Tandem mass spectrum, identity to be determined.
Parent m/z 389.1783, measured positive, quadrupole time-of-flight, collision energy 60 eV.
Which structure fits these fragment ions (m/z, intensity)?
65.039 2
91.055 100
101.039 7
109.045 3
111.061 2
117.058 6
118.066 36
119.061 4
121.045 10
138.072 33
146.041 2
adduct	[M+H]+
precursor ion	C23H22FN4O+
diagnostic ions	109.045 = fluorobenzyl
formula	C23H21FN4O
groups	urea, benzene ring, imidazole, aryl fluoride
smiles	O=C(NCc1ccccc1)NC(Cn1cnc2ccccc21)c1ccc(F)cc1
